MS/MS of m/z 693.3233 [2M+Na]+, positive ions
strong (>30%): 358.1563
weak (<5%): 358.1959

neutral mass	335.1667
formula	C17H25N3O2S
instrument	Bruker timsTOF Pro 2
collision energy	40 eV
ccs	254.0
